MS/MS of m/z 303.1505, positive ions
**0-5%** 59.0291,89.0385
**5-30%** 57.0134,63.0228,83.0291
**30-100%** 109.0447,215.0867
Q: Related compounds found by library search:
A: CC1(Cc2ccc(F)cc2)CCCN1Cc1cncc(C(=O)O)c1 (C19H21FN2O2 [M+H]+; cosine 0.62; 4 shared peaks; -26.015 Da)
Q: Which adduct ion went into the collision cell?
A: [M+H]+
Q: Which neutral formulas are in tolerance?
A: C17H19FN2O2 (+0.6 ppm), C11H25Cl2FN4 (-2.7 ppm), C9H23FN4O4S (+2.7 ppm), C12H20ClFN6 (+3.4 ppm); 16 CHNOPSFCl formulas within 5 ppm
Q: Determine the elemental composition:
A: C17H19FN2O2
Q: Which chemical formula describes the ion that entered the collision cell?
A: C17H20FN2O2+
Q: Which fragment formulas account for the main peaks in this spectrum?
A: 215.0867 C14H12FO+, 109.0447 C7H6F+, 63.0228 C5H3+
Q: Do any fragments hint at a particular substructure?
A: 109.0447 = fluorobenzyl
Q: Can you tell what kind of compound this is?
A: Amino acids, peptides, and analogues
Q: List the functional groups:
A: amide, secondary amine, benzene ring, aryl fluoride
Q: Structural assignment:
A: CC(NCc1ccc(OCc2cccc(F)c2)cc1)C(N)=O
Q: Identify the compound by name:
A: Safinamide
Q: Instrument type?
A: Orbitrap ID-X, MSn scans merged into one pseudo-MS2
Q: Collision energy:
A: stepped or merged NCE 15/20/40/60
